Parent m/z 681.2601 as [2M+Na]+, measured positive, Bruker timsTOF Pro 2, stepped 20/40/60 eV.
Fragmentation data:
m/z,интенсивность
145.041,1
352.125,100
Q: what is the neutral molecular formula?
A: C15H18F3N3O2
Q: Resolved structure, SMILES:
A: Fc1cc(F)c(NC(=O)C2CCN(C(=O)N(C)C)CC2)cc1F
